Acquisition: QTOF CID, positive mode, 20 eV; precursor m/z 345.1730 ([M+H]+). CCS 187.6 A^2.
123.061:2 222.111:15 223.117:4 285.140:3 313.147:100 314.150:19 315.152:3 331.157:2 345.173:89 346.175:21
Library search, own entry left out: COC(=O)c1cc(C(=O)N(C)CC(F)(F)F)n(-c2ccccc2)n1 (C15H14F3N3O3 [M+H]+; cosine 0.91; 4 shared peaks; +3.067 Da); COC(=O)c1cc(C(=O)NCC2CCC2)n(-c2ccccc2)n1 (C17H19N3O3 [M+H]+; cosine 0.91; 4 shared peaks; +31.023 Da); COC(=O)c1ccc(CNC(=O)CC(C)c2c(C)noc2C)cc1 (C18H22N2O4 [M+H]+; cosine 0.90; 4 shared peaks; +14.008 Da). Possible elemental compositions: C12H27Cl2FN6 (-0.3 ppm), C11H21FN10S (+0.5 ppm), C18H21FN4O2 (+2.5 ppm), C18H24N4OS (-3.9 ppm), C13H30ClN2O4P (+7.4 ppm); 54 CHNOPSFCl formulas within 10 ppm. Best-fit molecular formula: C18H21FN4O2. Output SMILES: c1cc(N2CCN(C(C)c3cccc(F)c3)CC2)nnc1C(=O)OC.
